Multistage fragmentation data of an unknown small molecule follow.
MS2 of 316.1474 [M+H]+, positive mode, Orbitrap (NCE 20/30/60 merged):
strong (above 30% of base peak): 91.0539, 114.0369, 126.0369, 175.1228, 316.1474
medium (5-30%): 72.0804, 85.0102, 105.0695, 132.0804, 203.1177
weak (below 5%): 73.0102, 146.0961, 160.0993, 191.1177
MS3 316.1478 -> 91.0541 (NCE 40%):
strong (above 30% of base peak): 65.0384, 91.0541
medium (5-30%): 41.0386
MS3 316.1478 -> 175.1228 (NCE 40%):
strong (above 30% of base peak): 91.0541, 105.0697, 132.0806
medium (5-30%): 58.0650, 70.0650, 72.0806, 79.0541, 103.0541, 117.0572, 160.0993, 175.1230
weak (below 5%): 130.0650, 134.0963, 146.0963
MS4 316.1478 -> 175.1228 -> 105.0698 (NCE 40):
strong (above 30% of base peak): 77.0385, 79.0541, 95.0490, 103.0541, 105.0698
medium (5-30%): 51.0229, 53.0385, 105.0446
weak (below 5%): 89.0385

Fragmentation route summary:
C17H22N3OS+ -(C10H15N3OS)-> C7H7+
C17H22N3OS+ -(C6H7NOS)-> C11H15N2+ -(C3H6N2)-> C8H9+
Composition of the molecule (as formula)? C17H21N3OS. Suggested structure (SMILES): Cc1nc(C)c(CN2CCN(Cc3ccccc3)C(=O)C2)s1.
